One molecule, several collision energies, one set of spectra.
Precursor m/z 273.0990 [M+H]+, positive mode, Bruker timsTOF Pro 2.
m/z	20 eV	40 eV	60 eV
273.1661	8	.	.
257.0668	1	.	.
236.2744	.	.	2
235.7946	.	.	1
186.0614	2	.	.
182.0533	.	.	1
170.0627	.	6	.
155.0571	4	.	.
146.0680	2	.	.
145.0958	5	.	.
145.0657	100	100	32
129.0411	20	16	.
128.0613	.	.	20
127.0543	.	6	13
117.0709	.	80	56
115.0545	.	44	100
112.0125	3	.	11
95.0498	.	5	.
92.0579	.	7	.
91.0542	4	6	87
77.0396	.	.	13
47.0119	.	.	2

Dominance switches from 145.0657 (C10H9O+) to 115.0545 (C9H7+) across the collision energy range.
Formula	C13H12N4O3
Smiles	CC(NC(=O)c1nc(=O)[nH][nH]1)c1cc2ccccc2o1
